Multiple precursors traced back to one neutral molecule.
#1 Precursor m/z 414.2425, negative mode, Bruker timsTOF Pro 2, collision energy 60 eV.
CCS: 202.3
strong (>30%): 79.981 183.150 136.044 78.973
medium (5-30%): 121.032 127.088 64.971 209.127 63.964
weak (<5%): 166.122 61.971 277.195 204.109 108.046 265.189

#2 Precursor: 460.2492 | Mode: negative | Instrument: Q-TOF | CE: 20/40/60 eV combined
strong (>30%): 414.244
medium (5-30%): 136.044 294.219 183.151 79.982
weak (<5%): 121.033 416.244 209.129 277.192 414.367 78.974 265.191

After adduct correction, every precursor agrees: 415.2498 from 414.2425 as [M-H]-, 415.2510 from 460.2492 as [M+HCOO]-.
{"formula": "C20H37N3O4S", "fragments": "from the [M+HCOO]- precursor, 414.244 C20H36N3O4S-; 294.219 C16H28N3O2-; 183.151 C10H19N2O-; 136.044 C4H10NO2S-; 79.982 H2NO2S-", "smiles": "CCCCS(=O)(=O)N1CCC(C(=O)NC(C)(C)C(=O)NCC2CCCC2)CC1"}
